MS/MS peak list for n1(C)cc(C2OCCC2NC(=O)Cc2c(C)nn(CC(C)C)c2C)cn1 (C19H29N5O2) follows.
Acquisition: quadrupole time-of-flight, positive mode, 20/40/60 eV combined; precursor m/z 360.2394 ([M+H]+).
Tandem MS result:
(360.2396,100.0) (C19H30N5O2+), (278.1871,6.6) (C15H24N3O2+), (193.1341,9.9) (C11H17N2O+), (168.1138,28.5) (C8H14N3O+), (165.1394,52.5) (C10H17N2+), (150.1034,9.9) (C8H12N3+), (138.1036,4.9) (C7H12N3+), (109.0769,51.1) (C6H9N2+)
Collision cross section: 191.0
